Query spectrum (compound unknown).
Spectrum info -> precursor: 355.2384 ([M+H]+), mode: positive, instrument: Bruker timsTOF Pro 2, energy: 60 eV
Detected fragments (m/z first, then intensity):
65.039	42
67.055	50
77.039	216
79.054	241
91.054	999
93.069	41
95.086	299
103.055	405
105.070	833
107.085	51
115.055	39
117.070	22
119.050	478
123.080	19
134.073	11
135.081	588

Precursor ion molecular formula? C22H31N2O2+. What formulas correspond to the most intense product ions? 135.081 C9H11O+, 105.070 C8H9+, 91.054 C7H7+. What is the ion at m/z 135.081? C9H11O+. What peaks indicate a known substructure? 91.054 = benzyl/tropylium; 77.039 = phenyl. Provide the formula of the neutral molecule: C22H30N2O2. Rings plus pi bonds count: 9. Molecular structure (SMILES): c1(CN2CC3CC2C3NC(=O)C23CCC(CC2)C3)ccc(COC)cc1. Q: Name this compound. N-(2-{[4-(methoxymethyl)phenyl]methyl}-2-azabicyclo[2.1.1]hexan-5-yl)bicyclo[2.2.1]heptane-1-carboxamide.
